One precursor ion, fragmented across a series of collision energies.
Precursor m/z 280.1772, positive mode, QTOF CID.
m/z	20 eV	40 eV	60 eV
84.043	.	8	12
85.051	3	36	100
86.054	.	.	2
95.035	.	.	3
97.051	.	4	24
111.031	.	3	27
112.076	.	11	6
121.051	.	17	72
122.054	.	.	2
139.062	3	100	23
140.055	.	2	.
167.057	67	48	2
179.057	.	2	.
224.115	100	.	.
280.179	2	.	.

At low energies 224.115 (C9H14N5O2+) dominates the spectrum; 85.051 (C2H5N4+) does so at high energies.
ADDUCT: [M+H]+
FRAGMENTS: 224.115 C9H14N5O2+, 167.057 C6H7N4O2+, 139.062 C5H7N4O+, 121.051 C5H5N4+, 112.076 C6H10NO+, 111.031 C3H3N4O+, 97.051 C3H5N4+, 85.051 C2H5N4+
FORMULA: C13H21N5O2
SMILES: C1C(C(=O)Nc2ncnn2C(C)(C)C)CC(=O)N1CC
